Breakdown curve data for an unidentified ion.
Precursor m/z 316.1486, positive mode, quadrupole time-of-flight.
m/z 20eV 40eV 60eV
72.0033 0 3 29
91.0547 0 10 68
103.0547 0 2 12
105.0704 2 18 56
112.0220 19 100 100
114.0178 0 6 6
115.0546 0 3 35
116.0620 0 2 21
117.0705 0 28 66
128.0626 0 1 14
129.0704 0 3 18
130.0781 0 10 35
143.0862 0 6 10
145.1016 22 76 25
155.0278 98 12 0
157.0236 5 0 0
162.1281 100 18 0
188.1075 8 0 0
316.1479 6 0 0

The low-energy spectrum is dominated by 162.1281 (C11H16N+), the high-energy spectrum by 112.0220 (C5H6NS+).
1. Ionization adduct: [M+H]+
2. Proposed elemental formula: C17H21N3OS
3. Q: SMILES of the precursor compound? CCC1Cc2ccccc2CN1C(=O)NCc1nc(C)cs1
